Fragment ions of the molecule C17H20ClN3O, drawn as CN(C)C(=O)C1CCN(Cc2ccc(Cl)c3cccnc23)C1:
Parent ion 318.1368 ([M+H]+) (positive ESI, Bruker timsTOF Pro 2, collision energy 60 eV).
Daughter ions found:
over 30%: [141.0579,176.0268]
5 to 30%: [114.0473,140.0504]
up to 5%: [150.0111]
